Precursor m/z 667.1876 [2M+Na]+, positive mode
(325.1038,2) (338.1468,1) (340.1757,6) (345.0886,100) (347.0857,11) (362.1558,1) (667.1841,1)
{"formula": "C15H16ClFN4O", "instrument": "Bruker timsTOF Pro 2", "collision_energy": "20 eV", "ccs": "243.4"}
